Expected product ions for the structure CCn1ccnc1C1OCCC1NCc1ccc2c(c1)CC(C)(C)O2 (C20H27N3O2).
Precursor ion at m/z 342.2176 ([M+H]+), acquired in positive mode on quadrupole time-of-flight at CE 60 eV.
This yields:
BIG PEAKS (>30%)	91.0547 119.0498 161.0967
MID-SIZE PEAKS (5-30%)	105.0704 128.0625 133.0653 143.0863 146.0733
